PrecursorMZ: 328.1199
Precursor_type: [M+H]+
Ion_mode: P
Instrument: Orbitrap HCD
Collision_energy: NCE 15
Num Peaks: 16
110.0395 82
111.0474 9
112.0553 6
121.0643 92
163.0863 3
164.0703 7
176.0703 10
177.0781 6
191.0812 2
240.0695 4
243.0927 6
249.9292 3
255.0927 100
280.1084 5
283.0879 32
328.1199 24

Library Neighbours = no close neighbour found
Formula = C16H14FN5O2
Groups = amide; methoxy; benzene ring; aryl fluoride
Smiles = COc1cccc(CNC(=O)c2nnn(-c3ccc(F)cc3)n2)c1
